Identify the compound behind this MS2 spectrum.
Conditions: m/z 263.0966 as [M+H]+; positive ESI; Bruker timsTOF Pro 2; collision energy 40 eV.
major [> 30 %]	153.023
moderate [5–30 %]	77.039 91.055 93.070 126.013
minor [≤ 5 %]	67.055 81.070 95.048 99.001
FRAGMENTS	153.023 C5H5N4S+, 91.055 C7H7+, 77.039 C6H5+
FORMULA	C12H14N4OS
GROUPS	thioether; imidazole; pyrimidine
SMILES	c1ncc2[nH]c(SCC3CC4CCC3O4)nc2n1
